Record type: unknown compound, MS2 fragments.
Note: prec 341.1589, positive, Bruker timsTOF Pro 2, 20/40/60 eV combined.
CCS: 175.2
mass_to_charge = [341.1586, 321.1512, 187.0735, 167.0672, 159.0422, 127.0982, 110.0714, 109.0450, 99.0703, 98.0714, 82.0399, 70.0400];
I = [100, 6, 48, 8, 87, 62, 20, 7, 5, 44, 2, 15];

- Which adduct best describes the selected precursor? [M+H]+
- Give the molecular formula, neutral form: C16H19F3N4O
- Which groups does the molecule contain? amide; benzene ring; trifluoromethyl
- Give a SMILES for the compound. CCn1cnnc1CNC(=O)C(C)(C)c1cccc(C(F)(F)F)c1
